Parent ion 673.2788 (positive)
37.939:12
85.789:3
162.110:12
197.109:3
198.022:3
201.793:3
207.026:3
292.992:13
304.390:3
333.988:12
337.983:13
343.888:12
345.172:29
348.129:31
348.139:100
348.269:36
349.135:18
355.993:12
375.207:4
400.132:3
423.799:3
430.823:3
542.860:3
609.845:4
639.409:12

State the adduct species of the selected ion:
[2M+Na]+
Deduce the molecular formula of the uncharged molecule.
C17H24ClNO3
Does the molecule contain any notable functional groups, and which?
amide, alcohol, benzene ring, pyrrolidine, aryl chloride
SMILES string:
CC(C)(C(=O)N1CC(CO)C(CCO)C1)c1cccc(Cl)c1
Which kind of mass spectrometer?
Bruker timsTOF Pro 2
CE:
stepped 20/40/60 eV
Collision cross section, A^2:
250.2
